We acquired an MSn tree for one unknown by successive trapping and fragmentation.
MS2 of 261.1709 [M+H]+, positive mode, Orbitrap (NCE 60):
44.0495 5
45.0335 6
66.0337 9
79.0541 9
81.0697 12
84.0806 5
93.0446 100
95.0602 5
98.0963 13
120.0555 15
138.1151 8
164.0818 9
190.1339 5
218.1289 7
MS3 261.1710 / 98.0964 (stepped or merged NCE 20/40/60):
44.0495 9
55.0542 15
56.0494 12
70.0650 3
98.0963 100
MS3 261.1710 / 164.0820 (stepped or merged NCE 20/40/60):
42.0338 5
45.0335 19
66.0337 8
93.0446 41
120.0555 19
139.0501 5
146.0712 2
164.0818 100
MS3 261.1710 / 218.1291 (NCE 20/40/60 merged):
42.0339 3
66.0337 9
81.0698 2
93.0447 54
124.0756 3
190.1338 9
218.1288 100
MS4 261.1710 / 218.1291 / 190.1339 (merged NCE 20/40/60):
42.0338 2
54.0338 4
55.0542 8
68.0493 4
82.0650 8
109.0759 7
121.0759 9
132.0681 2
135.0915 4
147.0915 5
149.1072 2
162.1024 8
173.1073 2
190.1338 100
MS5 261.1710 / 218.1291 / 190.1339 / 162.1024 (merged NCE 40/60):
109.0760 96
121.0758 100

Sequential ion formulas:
C14H21N4O+, minus C8H9N3O gives C6H12N+
C14H21N4O+, minus C6H11N gives C8H10N3O+
C14H21N4O+, minus C2H5N gives C12H16N3O+, minus CO gives C11H16N3+, minus C2H4 gives C9H12N3+
{"formula": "C14H20N4O", "smiles": "C(=O)(c1ccnc(C)n1)N1CCN2CCCCC2C1"}
